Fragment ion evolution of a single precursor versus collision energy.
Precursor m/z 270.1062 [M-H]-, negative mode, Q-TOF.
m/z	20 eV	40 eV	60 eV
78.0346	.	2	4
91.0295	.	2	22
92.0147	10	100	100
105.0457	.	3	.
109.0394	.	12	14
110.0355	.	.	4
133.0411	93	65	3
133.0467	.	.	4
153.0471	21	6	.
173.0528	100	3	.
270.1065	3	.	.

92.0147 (C5H2NO-) becomes the base peak at high energy, while 173.0528 (C7H7F2N2O-) holds that role at low energy.
Question: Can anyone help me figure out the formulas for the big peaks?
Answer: 173.0528 C7H7F2N2O-, 153.0471 C7H6FN2O-, 133.0411 C7H5N2O-, 109.0394 C5H5N2O-, 92.0147 C5H2NO-, 91.0295 C5H3N2-
Question: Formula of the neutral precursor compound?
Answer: C12H15F2N3O2
Question: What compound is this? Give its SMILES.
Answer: O=C(NCC1CC1)Nc1cccc(OCC(F)F)n1
